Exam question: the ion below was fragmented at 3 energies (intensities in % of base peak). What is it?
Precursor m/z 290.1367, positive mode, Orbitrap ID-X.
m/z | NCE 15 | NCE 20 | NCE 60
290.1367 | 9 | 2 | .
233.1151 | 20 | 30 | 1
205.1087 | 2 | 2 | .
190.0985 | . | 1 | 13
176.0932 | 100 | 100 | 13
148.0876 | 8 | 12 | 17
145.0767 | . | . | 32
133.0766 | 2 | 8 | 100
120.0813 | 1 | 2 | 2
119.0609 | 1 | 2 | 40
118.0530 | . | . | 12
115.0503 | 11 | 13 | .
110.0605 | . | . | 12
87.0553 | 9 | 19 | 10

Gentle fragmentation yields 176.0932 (C8H10N5+) as the main ion, while stronger fragmentation makes 133.0766 (C8H9N2+) the main ion.
ADDUCT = [M+H]+
FRAGMENTS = 233.1151 C10H13N6O+, 190.0985 C10H12N3O+, 176.0932 C8H10N5+, 145.0767 C9H9N2+, 133.0766 C8H9N2+, 119.0609 C7H7N2+, 118.0530 C7H6N2+, 115.0503 C4H7N2O2+
FORMULA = C12H15N7O2
SMILES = Cn1nnnc1-c1cccc(NC(=O)CNC(=O)CN)c1
